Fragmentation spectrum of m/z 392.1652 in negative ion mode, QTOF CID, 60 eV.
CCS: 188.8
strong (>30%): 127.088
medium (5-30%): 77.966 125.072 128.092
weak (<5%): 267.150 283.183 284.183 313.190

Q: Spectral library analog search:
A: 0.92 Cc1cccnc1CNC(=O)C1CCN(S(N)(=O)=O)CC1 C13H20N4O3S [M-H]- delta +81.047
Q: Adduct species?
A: [M-H]-
Q: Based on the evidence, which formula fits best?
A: C19H27N3O4S
Q: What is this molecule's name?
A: N-{1,3-dihydrospiro[indene-2,4'-oxan]-3-yl}-1-sulfamoylpiperidine-4-carboxamide
Q: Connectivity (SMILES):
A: NS(=O)(=O)N1CCC(C(=O)NC2c3ccccc3CC23CCOCC3)CC1
